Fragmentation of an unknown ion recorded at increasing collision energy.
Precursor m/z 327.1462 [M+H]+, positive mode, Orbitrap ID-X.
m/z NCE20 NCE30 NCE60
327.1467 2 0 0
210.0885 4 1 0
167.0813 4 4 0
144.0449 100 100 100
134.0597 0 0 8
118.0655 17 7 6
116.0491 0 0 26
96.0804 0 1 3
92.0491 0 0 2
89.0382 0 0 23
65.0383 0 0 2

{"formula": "C17H18N4O3", "smiles": "O=C1NC(=O)C2(CCCCC2NC(=O)c2cc3ccccc3[nH]2)N1"}
